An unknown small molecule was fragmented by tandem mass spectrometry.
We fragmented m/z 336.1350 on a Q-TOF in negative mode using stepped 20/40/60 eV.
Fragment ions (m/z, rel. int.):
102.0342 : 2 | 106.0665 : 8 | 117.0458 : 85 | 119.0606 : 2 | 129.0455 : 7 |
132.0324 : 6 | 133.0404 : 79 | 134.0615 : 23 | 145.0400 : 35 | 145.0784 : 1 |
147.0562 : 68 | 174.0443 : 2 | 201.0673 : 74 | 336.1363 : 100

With [M-H]- as the ion type, we get M = 336.1350 + 1.0073 = 337.1423.
Formula: C19H19N3O3, -1.1 ppm, RDBE 12 (one of 51 candidates at 10 ppm).
The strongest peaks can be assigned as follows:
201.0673 C11H9N2O2-, loss of C8H9NO
147.0562 C8H7N2O-, loss of C11H11NO2
145.0400 C8H5N2O-, loss of C11H13NO2
134.0615 C8H8NO-, loss of C11H10N2O2
133.0404 C7H5N2O-, loss of C12H13NO2
132.0324 C7H4N2O-, loss of C12H14NO2
129.0455 C8H5N2-, loss of C11H13NO3
117.0458 C7H5N2-, loss of C12H13NO3
106.0665 C7H8N-, loss of C12H10N2O3
Best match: CC(Nc1ccc2c(c1)COC2)C(=O)N1CC(=O)Nc2ccccc21 [C19H19N3O3]
